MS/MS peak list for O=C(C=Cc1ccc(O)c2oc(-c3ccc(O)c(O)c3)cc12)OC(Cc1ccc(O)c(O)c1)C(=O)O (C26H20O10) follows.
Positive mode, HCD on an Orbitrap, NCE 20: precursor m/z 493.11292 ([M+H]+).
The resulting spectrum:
  [119.08523] 38.5
  [121.02808] 2.4 [C7H5O2+]
  [135.04361] 5.5 [C8H7O2+]
  [135.08014] 9.4
  [139.03863] 8.4
  [163.03905] 2.5 [C9H7O3+]
  [165.07420] 7.1
  [181.04945] 27.2 [C9H9O4+]
  [271.06104] 3.8
  [295.06076] 100.0 [C17H11O5+]
  [493.11289] 4.0 [C26H21O10+]
